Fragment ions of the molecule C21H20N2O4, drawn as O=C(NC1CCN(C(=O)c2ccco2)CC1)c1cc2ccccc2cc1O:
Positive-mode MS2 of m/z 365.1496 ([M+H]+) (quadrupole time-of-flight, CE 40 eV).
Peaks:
95.013 (9), 115.055 (14), 143.049 (5), 171.045 (100), 178.087 (5)
CCS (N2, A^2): 184.1
